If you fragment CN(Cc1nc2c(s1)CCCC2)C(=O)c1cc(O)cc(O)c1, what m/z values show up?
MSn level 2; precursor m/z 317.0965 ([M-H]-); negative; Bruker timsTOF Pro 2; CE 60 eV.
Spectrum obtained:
108.022  60 / 121.029  12 / 134.025  34 / 138.039  41 / 161.034  50 / 162.020  23 / 162.022  21 / 162.028  12 / 164.035  12 / 189.030  45 / 211.051  100 / 226.031  10 / 239.046  18 / 240.054  40 / 254.078  12 / 268.083  11
CCS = 185.5
